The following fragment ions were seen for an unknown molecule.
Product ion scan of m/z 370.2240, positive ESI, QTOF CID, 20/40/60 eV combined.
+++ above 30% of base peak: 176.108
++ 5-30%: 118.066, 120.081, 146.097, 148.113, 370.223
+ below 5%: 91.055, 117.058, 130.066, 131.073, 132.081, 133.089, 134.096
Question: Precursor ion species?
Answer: [M+H]+
Question: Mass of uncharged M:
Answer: 369.2165
Question: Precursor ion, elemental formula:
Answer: C20H28N5O2+
Question: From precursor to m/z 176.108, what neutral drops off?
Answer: C9H14N4O
Question: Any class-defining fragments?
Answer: 91.055 = benzyl/tropylium
Question: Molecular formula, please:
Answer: C20H27N5O2
Question: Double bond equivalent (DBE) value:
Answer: 10
Question: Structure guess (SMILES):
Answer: NC(=O)c1cnn2c1CC(CNCc1ccccc1N1CCOCC1)CC2
